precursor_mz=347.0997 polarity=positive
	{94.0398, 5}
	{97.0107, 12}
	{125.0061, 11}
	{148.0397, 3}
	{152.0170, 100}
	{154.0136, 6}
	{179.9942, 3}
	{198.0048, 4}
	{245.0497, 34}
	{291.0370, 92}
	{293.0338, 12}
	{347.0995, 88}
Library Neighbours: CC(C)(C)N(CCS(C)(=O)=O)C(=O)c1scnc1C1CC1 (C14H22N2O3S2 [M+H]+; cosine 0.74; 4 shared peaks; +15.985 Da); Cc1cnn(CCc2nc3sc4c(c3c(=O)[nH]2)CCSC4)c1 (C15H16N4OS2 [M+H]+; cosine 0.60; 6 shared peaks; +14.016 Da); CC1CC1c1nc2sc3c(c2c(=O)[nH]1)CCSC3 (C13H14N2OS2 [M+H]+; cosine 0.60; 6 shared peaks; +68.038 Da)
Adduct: [M+H]+
Neutral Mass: 346.0922
Formula: C16H18N4OS2
Fragments: 291.0370 C12H11N4OS2+, 245.0497 C11H9N4OS+
Smiles: CC(C)(C)n1cc(-c2nc3sc4c(c3c(=O)[nH]2)CCSC4)cn1
Name: 5-(1-tert-butyl-1H-pyrazol-4-yl)-8,11-dithia-4,6-diazatricyclo[7.4.0.0,2,7]trideca-1(9),2(7),5-trien-3-one
Instrument: Bruker timsTOF Pro 2
Collision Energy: 20/40/60 eV combined
Ccs: 188.2
